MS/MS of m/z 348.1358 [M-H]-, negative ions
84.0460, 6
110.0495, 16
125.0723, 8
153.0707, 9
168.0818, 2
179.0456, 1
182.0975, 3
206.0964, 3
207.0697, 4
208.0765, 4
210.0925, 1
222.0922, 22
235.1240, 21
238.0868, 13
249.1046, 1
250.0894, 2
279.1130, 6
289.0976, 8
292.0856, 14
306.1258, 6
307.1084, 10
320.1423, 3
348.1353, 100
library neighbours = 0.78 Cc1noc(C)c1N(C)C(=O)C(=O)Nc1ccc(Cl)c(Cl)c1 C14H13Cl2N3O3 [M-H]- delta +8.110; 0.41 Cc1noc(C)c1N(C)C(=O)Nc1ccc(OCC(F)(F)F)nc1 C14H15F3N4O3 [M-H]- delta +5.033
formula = C20H19N3O3
fragments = 306.1258 C18H16N3O2-, 238.0868 C15H12NO2-, 153.0707 C12H9-, 125.0723 C6H9N2O-, 110.0495 C5H6N2O-
rdbe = 13
smiles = Cc1noc(C)c1N(C)C(=O)C(=O)Nc1ccc(-c2ccccc2)cc1
instrument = Bruker timsTOF Pro 2
collision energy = 20 eV
ccs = 190.0
